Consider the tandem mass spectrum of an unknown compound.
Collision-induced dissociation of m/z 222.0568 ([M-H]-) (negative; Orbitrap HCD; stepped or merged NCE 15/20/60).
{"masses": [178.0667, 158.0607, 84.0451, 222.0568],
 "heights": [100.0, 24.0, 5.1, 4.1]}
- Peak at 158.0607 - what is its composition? C10H8NO-
- Characteristic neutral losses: CO2 (carbon dioxide) to 178.0667
- Top-ranked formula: C11H10FNO3
- SMILES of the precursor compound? O=C(O)c1cc(N2CCCC2=O)ccc1F
